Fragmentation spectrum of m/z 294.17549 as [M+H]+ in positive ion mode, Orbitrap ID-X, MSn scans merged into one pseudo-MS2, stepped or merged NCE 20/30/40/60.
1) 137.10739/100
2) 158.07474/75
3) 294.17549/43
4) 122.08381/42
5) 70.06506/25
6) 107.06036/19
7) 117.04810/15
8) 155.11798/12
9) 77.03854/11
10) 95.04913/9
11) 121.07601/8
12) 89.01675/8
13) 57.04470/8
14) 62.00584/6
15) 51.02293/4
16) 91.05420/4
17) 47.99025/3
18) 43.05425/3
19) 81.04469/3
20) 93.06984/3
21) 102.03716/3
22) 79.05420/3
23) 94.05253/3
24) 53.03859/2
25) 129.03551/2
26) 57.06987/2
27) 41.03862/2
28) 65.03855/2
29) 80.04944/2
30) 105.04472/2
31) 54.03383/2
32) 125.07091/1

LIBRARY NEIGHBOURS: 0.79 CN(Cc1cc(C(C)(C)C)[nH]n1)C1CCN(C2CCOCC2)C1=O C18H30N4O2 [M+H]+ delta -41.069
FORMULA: C14H23N5S
GROUPS: pyrazole
SMILES: CCCc1nsc(N(C)Cc2cc(C(C)(C)C)n[nH]2)n1
